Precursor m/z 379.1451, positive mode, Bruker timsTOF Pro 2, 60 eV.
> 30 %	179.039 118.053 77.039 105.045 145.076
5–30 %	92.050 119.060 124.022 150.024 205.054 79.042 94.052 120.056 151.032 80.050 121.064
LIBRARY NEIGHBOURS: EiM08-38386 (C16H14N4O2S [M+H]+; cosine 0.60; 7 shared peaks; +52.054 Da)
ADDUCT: [M+H]+
FORMULA: C18H18N8S
FRAGMENTS: 205.054 C9H9N4S+; 179.039 C7H7N4S+; 77.039 C6H5+
SMILES: CCn1c(SC(C)c2nnnn2-c2ccccc2)nnc1-c1ccncc1
